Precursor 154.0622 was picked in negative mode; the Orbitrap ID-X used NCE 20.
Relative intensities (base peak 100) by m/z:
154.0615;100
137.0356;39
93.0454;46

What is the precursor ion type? [M-H]-
Predicted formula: C6H9N3O2
State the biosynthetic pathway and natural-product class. Amino acids and Peptides; Small peptides; Aminoacids
What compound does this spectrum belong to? L-histidine
Structure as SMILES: OC(=O)C(N)Cc1cnc[nH]1
